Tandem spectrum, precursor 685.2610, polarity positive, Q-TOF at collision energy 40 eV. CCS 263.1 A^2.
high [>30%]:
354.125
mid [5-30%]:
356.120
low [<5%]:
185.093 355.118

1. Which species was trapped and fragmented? [2M+Na]+
2. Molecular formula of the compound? C17H21N3O2S
